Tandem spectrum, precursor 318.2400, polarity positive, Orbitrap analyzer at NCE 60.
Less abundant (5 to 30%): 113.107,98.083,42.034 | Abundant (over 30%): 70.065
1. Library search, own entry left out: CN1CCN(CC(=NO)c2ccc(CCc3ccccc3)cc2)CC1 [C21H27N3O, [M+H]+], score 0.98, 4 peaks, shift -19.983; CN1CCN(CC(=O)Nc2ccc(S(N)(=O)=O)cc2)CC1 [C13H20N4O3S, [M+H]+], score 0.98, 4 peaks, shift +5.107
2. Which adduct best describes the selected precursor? [M+H]+
3. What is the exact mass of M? 317.2328
4. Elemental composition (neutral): C16H27N7
5. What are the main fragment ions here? 113.107 C6H13N2+; 98.083 C5H10N2+; 70.065 C4H8N+
6. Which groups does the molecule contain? tertiary amine; piperazine; pyrimidine
7. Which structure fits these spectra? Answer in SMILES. CCN(CC)c1cc(C)nc2nc(CN3CCN(C)CC3)nn12
8. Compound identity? N,N-DIETHYL-5-METHYL-2-[(4-METHYLPIPERAZIN-1-YL)METHYL]-[1,2,4]TRIAZOLO[1,5-A]PYRIMIDIN-7-AMINE
